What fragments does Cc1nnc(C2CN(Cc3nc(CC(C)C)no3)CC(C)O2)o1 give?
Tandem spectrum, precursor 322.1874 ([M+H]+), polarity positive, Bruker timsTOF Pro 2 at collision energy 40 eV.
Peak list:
**Dominant** 112.076 196.109 111.056
**Minor** 84.081 99.056 140.071 127.051 127.087
CCS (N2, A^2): 172.3
